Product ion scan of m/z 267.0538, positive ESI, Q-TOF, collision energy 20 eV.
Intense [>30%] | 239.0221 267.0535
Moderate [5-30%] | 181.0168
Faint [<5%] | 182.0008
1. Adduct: [M+H]+
2. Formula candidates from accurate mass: C8H12F2N4S2 (-2.3 ppm), C12H11ClN2O3 (+2.6 ppm), C12H14Cl2F2 (+9.3 ppm); 38 CHNOPSFCl formulas within 10 ppm
3. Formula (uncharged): C12H11ClN2O3
4. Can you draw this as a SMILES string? CCOC(=O)Cn1cnc2cc(Cl)ccc2c1=O
